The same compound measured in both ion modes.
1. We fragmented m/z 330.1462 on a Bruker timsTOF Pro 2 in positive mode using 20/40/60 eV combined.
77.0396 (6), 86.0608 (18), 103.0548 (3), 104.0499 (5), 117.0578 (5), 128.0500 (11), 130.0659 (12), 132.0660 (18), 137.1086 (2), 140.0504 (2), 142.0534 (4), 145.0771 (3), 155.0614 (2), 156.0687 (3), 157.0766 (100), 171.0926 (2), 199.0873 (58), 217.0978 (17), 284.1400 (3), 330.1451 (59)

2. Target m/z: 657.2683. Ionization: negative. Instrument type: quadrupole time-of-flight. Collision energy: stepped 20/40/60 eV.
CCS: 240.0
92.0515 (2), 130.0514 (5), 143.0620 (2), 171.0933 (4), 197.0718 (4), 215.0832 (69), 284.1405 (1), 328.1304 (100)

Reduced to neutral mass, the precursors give 329.1389 from 330.1462 as [M+H]+, 329.1378 from 657.2683 as [2M-H]-.
Question: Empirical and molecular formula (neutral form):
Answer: C17H19N3O4
Question: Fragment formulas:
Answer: from the [2M-H]- precursor, 328.1304 C17H18N3O4-, 197.0718 C12H9N2O-, 171.0933 C11H11N2-, 130.0514 C5H8NO3-
Question: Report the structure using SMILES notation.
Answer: O=C(O)C1COCCN1C(=O)CCc1cnn(-c2ccccc2)c1
